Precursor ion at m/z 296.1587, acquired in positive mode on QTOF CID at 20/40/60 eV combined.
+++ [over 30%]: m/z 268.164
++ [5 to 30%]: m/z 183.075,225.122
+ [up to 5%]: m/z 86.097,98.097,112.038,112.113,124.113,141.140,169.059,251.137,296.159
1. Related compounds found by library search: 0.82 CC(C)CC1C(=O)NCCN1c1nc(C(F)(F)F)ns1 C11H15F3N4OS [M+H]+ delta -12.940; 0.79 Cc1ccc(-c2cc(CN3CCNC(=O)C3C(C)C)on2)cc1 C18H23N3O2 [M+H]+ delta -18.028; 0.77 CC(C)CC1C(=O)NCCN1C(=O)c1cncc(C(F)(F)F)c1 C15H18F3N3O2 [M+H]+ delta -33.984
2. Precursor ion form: [M+H]+
3. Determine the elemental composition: C12H20F3N3O2
4. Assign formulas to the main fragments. 268.164 C11H21F3N3O+, 225.122 C9H16F3N2O+, 183.075 C6H10F3N2O+, 141.140 C8H17N2+, 98.097 C6H12N+
5. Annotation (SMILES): C1CNC(=O)C(CC(C)C)N1CC(=O)NCC(F)(F)F
